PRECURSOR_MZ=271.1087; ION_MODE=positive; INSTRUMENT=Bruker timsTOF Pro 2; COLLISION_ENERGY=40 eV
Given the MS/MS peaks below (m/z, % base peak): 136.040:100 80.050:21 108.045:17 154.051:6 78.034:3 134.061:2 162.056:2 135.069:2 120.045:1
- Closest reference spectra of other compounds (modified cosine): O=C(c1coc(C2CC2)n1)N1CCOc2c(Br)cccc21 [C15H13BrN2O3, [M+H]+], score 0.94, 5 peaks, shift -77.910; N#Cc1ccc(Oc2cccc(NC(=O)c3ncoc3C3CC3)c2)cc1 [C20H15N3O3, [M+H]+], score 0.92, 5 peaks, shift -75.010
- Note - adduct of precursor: [M+H]+
- Formulas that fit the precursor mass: C15H14N2O3 (+3.6 ppm), C7H18N4O5S (+6.0 ppm), C9H15N6O2P (+7.5 ppm); 28 CHNOPSFCl formulas within 10 ppm
- Neutral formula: C15H14N2O3
- Annotation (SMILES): O=C(c1coc(C2CC2)n1)N1CCOc2ccccc21
